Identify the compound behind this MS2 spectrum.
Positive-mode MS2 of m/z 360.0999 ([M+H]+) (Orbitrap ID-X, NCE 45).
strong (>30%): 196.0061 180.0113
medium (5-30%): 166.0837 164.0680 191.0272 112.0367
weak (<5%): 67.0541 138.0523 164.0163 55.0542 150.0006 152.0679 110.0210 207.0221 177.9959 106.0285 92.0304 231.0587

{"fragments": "191.0272 C9H7N2OS+; 180.0113 C8H6NO2S+; 166.0837 C7H11F3N+; 164.0680 C7H9F3N+; 164.0163 C8H6NOS+; 138.0523 C5H7F3N+; 112.0367 C3H5F3N+; 67.0541 C5H7+", "formula": "C15H16F3N3O2S", "rdbe": "8", "smiles": "O=C(NCC1CCN(CC(F)(F)F)C1)c1csc(-c2ccoc2)n1"}
